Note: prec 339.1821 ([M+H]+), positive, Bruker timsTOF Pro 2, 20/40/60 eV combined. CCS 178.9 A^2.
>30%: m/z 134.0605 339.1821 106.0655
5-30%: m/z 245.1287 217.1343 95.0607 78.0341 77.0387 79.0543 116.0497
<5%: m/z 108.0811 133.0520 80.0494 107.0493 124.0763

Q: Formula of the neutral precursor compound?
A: C19H22N4O2
Q: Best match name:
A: 1-(3-ethylpyridine-4-carbonyl)-N-(pyridin-2-yl)piperidine-3-carboxamide
Q: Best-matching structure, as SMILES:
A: CCc1cnccc1C(=O)N1CCCC(C(=O)Nc2ccccn2)C1
